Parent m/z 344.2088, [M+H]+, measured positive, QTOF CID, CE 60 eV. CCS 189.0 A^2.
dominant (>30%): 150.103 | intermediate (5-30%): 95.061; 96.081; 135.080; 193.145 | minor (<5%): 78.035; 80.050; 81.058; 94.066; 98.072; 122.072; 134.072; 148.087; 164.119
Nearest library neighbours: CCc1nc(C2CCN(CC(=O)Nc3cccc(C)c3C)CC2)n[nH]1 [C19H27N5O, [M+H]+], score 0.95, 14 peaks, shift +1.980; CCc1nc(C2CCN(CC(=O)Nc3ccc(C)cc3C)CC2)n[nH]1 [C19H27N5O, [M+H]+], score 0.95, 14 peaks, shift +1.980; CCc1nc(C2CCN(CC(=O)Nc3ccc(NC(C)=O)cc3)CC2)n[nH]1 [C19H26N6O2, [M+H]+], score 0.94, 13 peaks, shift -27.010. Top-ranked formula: C18H25N5O2. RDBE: 9. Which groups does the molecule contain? amide; methoxy; tertiary amine; benzene ring; piperidine. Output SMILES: CCc1nc(C2CCN(CC(=O)Nc3ccc(OC)cc3)CC2)n[nH]1.
